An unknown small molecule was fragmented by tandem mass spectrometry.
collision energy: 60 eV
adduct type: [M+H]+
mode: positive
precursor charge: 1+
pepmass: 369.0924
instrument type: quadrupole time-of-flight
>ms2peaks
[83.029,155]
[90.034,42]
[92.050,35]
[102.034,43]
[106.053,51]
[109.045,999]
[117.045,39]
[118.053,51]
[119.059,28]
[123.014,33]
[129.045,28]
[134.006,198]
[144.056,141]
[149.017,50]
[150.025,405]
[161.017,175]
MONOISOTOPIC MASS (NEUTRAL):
368.0856
Any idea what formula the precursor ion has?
C17H14FN6OS+
Fragment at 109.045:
C7H6F+
Which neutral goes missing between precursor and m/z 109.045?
C10H8N6OS
What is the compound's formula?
C17H13FN6OS
Canonical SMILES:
O=C(CSc1nc2ccccc2c2nnnn12)NCc1ccccc1F
